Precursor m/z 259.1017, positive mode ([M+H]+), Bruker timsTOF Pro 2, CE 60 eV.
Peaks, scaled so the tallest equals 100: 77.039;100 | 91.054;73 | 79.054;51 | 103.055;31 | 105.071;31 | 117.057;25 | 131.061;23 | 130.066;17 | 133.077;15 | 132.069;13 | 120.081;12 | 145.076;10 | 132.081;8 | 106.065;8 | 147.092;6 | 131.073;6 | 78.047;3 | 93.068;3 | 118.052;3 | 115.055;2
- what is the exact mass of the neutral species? 258.0939
- Label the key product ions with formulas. 105.071 C8H9+; 103.055 C8H7+; 91.054 C7H7+; 77.039 C6H5+
- Anyone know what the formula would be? C13H14N4S
- Give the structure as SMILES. Cc1ccc(C)c(-n2cnnc2SCCC#N)c1
